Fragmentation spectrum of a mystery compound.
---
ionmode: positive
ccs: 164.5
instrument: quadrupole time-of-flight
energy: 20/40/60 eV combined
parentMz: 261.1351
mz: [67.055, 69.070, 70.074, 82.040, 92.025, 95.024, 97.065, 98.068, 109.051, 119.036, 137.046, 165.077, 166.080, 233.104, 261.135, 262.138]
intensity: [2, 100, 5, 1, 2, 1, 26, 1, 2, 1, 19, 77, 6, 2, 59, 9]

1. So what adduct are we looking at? [M+H]+
2. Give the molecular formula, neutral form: C13H16N4O2
3. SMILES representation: CCOc1cnc(-c2noc(C3CCCC3)n2)cn1
